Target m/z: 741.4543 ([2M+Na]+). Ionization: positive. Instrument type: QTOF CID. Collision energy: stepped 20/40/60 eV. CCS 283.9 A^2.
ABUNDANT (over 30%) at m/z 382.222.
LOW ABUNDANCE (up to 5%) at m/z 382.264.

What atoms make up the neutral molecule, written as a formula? C19H29N5O2. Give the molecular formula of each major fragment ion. 382.222 C19H29N5NaO2+.
